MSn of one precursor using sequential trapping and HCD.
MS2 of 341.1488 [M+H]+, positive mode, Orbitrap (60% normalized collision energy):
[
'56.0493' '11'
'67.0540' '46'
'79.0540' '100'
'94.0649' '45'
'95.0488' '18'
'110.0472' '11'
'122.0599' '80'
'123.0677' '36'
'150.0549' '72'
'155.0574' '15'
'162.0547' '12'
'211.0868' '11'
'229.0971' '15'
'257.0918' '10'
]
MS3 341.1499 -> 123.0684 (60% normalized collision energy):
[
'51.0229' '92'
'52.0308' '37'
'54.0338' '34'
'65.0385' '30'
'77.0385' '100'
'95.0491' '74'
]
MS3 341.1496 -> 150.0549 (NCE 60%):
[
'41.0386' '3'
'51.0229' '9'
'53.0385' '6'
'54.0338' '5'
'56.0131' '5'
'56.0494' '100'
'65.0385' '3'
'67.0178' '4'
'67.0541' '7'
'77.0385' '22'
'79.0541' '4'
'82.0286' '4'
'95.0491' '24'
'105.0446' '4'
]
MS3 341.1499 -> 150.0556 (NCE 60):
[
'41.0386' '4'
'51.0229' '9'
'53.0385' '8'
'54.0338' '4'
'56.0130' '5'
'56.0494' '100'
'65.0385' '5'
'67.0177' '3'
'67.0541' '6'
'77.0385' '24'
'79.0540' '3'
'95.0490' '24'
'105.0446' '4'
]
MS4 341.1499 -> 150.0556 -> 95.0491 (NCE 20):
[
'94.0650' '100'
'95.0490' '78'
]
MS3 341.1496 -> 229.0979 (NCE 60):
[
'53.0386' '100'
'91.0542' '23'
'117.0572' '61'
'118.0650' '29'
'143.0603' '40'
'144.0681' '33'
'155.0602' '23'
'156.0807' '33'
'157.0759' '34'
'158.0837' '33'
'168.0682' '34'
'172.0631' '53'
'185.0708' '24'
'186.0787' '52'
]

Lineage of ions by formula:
C19H21N2O4+ -(C12H12NO3)-> C7H9NO+
C19H21N2O4+ -(C11H13NO2)-> C8H8NO2+ -(C2HNO)-> C6H7O+
C19H21N2O4+ -(C6H8O2)-> C13H13N2O2+
Formula: C19H20N2O4
Smiles: CCc1cc(C(=O)Nc2ccc3c(c2)OC2(CCCC2)O3)cc(=O)[nH]1
